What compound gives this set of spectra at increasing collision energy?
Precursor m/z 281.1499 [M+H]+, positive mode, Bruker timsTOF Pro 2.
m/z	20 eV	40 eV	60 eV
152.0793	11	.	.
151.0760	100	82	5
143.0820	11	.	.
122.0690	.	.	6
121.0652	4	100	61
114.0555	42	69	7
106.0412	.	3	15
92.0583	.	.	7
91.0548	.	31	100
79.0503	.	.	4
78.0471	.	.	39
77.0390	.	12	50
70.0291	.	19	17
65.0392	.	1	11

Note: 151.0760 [C9H11O2+] is the top peak at low CE, replaced by 91.0548 [C7H7+] once the energy is high.
formula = C14H20N2O4
smiles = COc1ccc(CNC(=O)N2CCOCC2)c(OC)c1
